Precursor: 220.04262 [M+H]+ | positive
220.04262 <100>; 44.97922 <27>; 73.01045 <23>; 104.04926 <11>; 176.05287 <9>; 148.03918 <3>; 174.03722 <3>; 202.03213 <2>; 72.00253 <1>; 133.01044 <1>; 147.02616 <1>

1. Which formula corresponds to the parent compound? C11H9NO2S
2. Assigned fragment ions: 176.05287 C10H10NS+
3. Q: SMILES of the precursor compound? Cc1csc(-c2ccc(C(=O)O)cc2)n1
4. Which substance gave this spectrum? 4-(4-methyl-1,3-thiazol-2-yl)benzoic acid
5. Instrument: Orbitrap ID-X
6. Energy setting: NCE 20/45/60 merged
